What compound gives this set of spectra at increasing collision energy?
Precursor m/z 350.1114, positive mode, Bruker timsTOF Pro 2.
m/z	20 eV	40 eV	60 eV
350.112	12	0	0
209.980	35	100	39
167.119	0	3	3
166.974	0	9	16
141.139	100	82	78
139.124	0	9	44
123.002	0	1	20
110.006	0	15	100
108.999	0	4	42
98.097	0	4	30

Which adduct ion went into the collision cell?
[M+H]+
Product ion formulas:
209.980 C7H4N3OS2+; 166.974 C6H3N2S2+; 141.139 C8H17N2+; 139.124 C8H15N2+; 98.097 C6H12N+
Which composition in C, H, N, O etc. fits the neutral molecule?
C15H19N5OS2
Compound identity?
N-[5-(thiophen-3-yl)-1,3,4-thiadiazol-2-yl]-octahydro-1H-pyrido[1,2-a]pyrazine-2-carboxamide
Structure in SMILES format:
O=C(Nc1nnc(-c2ccsc2)s1)N1CCN2CCCCC2C1
